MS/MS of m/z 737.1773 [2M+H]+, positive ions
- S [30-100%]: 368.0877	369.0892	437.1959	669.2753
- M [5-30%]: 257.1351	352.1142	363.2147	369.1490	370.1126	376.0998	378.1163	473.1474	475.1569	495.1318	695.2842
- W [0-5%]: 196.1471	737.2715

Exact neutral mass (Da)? 368.0842
Candidate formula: C16H17FN2O5S
Rings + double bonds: 9
MS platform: Bruker timsTOF Pro 2
Energy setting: 20 eV
Collision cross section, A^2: 252.1
